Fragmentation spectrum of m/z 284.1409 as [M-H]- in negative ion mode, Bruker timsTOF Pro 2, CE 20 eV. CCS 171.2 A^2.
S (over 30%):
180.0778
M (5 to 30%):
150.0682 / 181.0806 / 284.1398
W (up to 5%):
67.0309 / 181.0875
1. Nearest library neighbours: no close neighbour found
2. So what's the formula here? C16H19N3O2
3. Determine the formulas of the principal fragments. 180.0778 C8H10N3O2-; 150.0682 C7H8N3O-
4. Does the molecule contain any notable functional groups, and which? amide; benzene ring; pyrazole
5. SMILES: O=C(c1cc[nH]n1)N(CCc1ccccc1)C1CCOC1
6. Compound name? N-(oxolan-3-yl)-N-(2-phenylethyl)-1H-pyrazole-3-carboxamide
